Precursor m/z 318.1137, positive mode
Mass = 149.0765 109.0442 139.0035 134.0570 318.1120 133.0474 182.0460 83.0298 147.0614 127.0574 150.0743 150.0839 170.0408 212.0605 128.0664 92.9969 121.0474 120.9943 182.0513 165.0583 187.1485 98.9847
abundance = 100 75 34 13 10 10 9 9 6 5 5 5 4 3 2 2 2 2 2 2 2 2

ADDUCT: [M+H]+
CANDIDATE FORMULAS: C17H16FNO4 (+0.3 ppm), C12H20ClN5OS (-4.1 ppm), C12H16F5NO3 (+4.4 ppm); 53 CHNOPSFCl formulas within 10 ppm
FORMULA: C17H16FNO4
SMILES: CN(C(=O)c1cc(C(=O)O)co1)C(c1ccc(F)cc1)C1CC1
INSTRUMENT: Bruker timsTOF Pro 2
COLLISION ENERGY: stepped 20/40/60 eV
CCS: 166.5
